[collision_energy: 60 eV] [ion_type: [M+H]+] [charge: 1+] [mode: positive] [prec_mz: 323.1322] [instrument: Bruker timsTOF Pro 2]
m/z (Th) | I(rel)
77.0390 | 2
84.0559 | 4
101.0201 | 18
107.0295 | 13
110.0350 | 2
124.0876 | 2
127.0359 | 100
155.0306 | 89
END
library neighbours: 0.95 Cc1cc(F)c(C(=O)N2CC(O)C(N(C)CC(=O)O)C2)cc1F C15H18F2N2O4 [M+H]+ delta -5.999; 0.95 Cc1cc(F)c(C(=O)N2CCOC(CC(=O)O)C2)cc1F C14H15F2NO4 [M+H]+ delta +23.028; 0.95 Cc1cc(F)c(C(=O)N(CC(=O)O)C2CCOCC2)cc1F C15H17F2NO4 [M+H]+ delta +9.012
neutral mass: 322.1241
formula: C15H16F2N4O2
fragments: 155.0306 C8H5F2O+; 127.0359 C7H5F2+; 107.0295 C7H4F+
groups: amide, benzene ring, aryl fluoride
smiles: Cc1n[nH]c(C2OCCC2NC(=O)c2cc(C)c(F)cc2F)n1
name: 2,4-difluoro-5-methyl-N-[(2R,3S)-2-(3-methyl-1H-1,2,4-triazol-5-yl)oxolan-3-yl]benzamide
